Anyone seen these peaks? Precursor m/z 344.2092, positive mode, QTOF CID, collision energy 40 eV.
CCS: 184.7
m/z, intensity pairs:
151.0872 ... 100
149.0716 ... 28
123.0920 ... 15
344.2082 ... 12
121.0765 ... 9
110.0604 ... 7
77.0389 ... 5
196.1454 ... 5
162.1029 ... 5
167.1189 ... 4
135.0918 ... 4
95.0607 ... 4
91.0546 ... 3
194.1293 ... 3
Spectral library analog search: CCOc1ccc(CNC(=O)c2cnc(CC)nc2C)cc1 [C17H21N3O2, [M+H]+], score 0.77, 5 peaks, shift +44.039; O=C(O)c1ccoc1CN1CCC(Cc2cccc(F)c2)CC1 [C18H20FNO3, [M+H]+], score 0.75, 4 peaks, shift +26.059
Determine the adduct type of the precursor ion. [M+H]+
Formula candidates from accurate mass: C17H30ClN3O2 (-2.1 ppm), C18H25N5O2 (+3.2 ppm), C14H31ClFN3O3 (-5.5 ppm), C13H23F2N9 (-7.4 ppm), C12H30FN5O3S (-10.0 ppm); 27 CHNOPSFCl formulas within 10 ppm
Molecular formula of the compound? C18H25N5O2
Annotate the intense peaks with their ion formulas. 196.1454 C10H18N3O+, 167.1189 C9H15N2O+, 162.1029 C9H12N3+, 151.0872 C8H11N2O+, 149.0716 C8H9N2O+, 123.0920 C7H11N2+, 121.0765 C7H9N2+, 110.0604 C6H8NO+
What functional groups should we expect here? amide; methoxy; pyrrolidine; pyrazole
SMILES: CCc1nnc(C)cc1C(=O)N1CC(COC)C(c2cnn(C)c2)C1
Name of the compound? 3-ethyl-4-[(3S,4R)-3-(methoxymethyl)-4-(1-methyl-1H-pyrazol-4-yl)pyrrolidine-1-carbonyl]-6-methylpyridazine
